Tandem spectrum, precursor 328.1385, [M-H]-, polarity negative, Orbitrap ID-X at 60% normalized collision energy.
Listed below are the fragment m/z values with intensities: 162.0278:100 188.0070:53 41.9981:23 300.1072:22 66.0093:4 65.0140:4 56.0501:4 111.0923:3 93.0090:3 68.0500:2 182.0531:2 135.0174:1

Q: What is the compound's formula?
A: C14H18F3N5O
Q: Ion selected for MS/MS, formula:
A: C14H17F3N5O-
Q: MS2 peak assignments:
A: 188.0070 C6HF3N3O-, 162.0278 C5H3F3N3-, 41.9981 CNO-
Q: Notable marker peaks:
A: 41.9981 = cyanate
Q: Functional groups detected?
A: tertiary amine; urea; piperazine; pyrimidine; trifluoromethyl
Q: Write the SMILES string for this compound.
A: O=C(Nc1cc(C(F)(F)F)ncn1)N1CCN(C2CCC2)CC1
